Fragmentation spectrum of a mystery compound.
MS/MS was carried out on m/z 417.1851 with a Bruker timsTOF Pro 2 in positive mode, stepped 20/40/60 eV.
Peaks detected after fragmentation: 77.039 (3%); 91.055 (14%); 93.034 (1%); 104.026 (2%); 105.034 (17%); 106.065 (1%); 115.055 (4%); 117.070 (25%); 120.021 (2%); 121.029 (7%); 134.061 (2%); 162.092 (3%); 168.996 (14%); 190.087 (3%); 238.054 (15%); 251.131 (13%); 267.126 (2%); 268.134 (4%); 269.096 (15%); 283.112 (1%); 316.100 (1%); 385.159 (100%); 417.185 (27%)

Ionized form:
[M+H]+
Mass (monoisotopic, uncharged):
416.1770
What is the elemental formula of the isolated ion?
C22H29N2O4S+
Assign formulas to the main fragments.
385.159 C21H25N2O3S+, 117.070 C9H9+, 105.034 C7H5O+
What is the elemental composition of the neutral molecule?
C22H28N2O4S
double_bond_equivalents:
10
Please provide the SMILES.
COCC(Cc1ccccc1)N(C)C(=O)c1cccc(S(=O)(=O)N2CCCC2)c1
